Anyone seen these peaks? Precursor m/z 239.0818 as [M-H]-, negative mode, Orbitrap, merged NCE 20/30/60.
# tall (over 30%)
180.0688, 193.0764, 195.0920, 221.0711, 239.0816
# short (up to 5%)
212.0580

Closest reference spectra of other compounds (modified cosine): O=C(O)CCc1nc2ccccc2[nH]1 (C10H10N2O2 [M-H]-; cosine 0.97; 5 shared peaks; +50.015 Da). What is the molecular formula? C14H12N2O2. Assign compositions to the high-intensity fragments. 221.0711 C14H9N2O-; 195.0920 C13H11N2-; 193.0764 C13H9N2-; 180.0688 C12H8N2-. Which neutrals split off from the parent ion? H2O (water) to 221.0711; CO2 (carbon dioxide) to 195.0920; CH2O2 (formic acid (or H2O + CO)) to 193.0764. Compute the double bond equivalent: 10. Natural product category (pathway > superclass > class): Alkaloids; Tryptophan alkaloids. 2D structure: C(CC(=O)O)c1nccc2c1[nH]c1ccccc12. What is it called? 3-(9H-pyrido(3,4-b)indol-1-yl)propanoic acid. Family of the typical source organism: Simaroubaceae.
